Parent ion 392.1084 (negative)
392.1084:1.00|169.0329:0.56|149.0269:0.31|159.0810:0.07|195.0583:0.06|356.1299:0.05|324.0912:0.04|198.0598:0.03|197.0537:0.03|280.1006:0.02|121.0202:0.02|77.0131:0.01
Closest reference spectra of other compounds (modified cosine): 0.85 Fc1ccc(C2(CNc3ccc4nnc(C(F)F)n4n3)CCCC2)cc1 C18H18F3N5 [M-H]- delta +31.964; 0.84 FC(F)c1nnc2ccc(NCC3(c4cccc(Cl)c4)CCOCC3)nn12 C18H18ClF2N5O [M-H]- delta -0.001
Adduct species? [M-H]-
Which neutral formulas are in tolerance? C18H26ClF2NS2 (-1.7 ppm), C26H16FNO2 (-2.1 ppm), C18H18ClF2N5O (-2.8 ppm), C11H23ClF2N5O4P (+3.2 ppm), C18H29Cl2NS2 (+9.7 ppm); 147 CHNOPSFCl formulas within 10 ppm
MolecularFormula: C18H18ClF2N5O
Label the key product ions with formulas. 356.1299 C18H16F2N5O-; 198.0598 C7H6F2N5-; 195.0583 C11H12ClO-; 169.0329 C6H3F2N4-; 159.0810 C11H11O-; 149.0269 C6H2FN4-
Proposed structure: FC(F)c1nnc2ccc(NCC3(c4ccc(Cl)cc4)CCOCC3)nn12
Which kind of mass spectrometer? Bruker timsTOF Pro 2
Energy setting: stepped 20/40/60 eV
Collision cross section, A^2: 194.2
